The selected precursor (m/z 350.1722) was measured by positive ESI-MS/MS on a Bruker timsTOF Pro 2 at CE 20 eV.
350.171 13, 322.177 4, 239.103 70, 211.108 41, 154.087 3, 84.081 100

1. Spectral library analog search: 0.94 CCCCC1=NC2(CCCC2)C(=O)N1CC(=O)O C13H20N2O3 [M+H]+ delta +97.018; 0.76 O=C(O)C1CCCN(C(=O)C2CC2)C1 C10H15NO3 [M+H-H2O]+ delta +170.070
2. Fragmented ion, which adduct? [M+H-NH3]+
3. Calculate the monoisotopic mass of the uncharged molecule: 366.1903
4. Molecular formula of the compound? C17H26N4O5
5. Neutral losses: CO (carbon monoxide) to 322.177
6. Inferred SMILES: CCC1(CC)C(=O)N(C)C(=O)N(CC(=O)N2CCCCC2C(N)=O)C1=O
